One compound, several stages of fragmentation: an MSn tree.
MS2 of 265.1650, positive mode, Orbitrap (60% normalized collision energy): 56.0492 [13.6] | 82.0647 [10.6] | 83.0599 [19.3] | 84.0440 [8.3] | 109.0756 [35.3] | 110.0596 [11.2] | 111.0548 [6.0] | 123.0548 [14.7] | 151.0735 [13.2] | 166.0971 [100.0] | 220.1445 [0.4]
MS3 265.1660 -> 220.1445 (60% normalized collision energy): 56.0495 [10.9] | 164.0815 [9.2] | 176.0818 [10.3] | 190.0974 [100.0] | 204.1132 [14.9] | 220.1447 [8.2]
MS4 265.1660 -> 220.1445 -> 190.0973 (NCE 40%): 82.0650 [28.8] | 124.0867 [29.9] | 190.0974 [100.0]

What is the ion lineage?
C13H21N4O2+ -(CH3NO)-> C12H18N3O+ -(C2H6)-> C10H12N3O+
- Ionization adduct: [M+H]+
- Determine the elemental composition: C13H20N4O2
- Propose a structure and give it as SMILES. CCCC1C(=O)NCCN1c1nc(C)cc(OC)n1
- State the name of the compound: 4-(4-methoxy-6-methylpyrimidin-2-yl)-3-propylpiperazin-2-one
